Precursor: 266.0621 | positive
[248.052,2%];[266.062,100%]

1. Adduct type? [M+H]+
2. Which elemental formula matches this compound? C13H9F2NO3
3. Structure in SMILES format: O=C(O)c1cn(C2CC2)c2cc(F)c(F)cc2c1=O
4. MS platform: Orbitrap ID-X
5. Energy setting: 20% (normalized)
